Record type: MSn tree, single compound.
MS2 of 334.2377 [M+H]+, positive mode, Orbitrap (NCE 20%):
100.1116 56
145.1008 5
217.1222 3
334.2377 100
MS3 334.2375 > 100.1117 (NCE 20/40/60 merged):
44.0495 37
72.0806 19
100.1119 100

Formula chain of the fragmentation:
C20H32NO3+ -(C14H18O3)-> C6H14N+
FORMULA: C20H31NO3
NAME: carbetapentane
SMILES: N(CC)(CC)CCOCCOC(=O)C1(c2ccccc2)CCCC1
